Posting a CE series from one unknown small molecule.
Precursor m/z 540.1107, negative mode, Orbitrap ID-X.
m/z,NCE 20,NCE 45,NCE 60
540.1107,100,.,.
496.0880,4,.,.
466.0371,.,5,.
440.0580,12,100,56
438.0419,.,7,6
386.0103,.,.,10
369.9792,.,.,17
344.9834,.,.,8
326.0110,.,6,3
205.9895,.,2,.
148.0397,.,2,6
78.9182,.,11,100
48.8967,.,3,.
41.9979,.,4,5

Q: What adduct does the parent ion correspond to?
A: [M-H]-
Q: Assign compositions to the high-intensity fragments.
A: 440.0580 C22H17BrF2N3-; 369.9792 C17H7BrF2N3-
Q: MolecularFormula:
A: C27H26BrF2N3O2
Q: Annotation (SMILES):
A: CC(C)(C)OC(=O)N1CC2(CC2)CC1c1ncc(-c2ccc3c(c2)C(F)(F)c2cc(Br)ccc2-3)[nH]1
